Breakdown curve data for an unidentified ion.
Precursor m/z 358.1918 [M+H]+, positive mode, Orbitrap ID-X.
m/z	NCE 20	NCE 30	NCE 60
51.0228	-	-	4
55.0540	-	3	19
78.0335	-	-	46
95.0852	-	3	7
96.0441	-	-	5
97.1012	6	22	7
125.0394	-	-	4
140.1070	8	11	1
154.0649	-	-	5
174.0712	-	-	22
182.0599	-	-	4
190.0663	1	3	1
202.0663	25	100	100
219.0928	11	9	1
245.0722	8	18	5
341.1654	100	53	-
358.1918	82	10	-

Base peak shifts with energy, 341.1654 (C20H22FN2O2+) first, then 202.0663 (C12H9FNO+) at the top of the ramp.
{"fragments": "341.1654 C20H22FN2O2+, 245.0722 C13H10FN2O2+, 219.0928 C12H12FN2O+, 202.0663 C12H9FNO+, 174.0712 C11H9FN+, 140.1070 C8H14NO+, 97.1012 C7H13+, 78.0335 C5H4N+", "formula": "C20H24FN3O2", "smiles": "CC1(N)CCCCC1C(=O)NCc1ccc(Oc2cccnc2)c(F)c1"}
